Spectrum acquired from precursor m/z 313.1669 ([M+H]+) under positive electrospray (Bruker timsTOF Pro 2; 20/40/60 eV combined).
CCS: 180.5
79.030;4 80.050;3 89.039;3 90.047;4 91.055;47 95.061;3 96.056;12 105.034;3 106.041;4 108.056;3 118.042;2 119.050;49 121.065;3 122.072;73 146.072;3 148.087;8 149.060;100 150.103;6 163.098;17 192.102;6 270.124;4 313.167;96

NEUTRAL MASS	312.1586
FORMULA	C17H20N4O2
FRAGMENTS	163.098 C8H11N4+, 149.060 C9H9O2+, 122.072 C6H8N3+, 119.050 C8H7O+, 91.055 C7H7+
RDBE	10
SMILES	O=C(OC)c1cccc(CN2CCN(c3ncccn3)CC2)c1
